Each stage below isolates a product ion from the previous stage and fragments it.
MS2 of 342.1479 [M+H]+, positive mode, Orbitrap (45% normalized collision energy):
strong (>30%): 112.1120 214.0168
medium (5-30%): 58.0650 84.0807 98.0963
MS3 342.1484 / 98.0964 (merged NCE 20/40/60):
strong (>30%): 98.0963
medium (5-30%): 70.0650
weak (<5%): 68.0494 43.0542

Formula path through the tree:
C15H24N3O4S+, minus C9H12N2O4S gives C6H12N+
Formula: C15H23N3O4S
Name: Levosulpiride
Smiles: CCN1CCCC1CNC(=O)c1cc(S(N)(=O)=O)ccc1OC
